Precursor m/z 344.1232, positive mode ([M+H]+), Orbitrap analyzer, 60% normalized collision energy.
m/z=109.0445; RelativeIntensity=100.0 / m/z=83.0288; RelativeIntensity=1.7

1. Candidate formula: C18H18FN3OS
2. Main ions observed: 109.0445 C7H6F+
3. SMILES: Cc1ccccc1OCc1nnc(SCc2ccc(F)cc2)n1C
4. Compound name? 3-[(4-fluorobenzyl)sulfanyl]-4-methyl-5-[(2-methylphenoxy)methyl]-4H-1,2,4-triazole
